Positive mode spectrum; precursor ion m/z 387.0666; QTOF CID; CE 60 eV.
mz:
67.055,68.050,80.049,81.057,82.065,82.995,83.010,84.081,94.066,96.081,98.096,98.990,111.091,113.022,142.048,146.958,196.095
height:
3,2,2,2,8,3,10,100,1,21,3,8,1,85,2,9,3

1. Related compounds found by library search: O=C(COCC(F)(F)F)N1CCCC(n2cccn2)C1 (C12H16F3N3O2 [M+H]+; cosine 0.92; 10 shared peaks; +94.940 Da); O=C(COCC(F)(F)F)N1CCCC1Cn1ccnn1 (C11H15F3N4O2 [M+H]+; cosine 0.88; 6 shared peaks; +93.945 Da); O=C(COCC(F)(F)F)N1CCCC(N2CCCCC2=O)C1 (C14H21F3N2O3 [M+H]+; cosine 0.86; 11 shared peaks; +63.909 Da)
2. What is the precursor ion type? [M+H]+
3. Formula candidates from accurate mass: C13H17F3N2O4S2 (+3.0 ppm), C20H19O2PS2 (+7.6 ppm), C15H14Cl2F2N6 (-8.2 ppm); 221 CHNOPSFCl formulas within 10 ppm
4. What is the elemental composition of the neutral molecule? C13H17F3N2O4S2
5. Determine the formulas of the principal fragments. 196.095 C8H13F3NO+, 113.022 C3H4F3O+, 96.081 C6H10N+, 84.081 C5H10N+, 83.010 C2H2F3+, 82.065 C5H8N+
6. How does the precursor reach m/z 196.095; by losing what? C5H5NO3S2
7. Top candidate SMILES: O=C(COCC(F)(F)F)N1CCC(NS(=O)(=O)c2cccs2)CC1
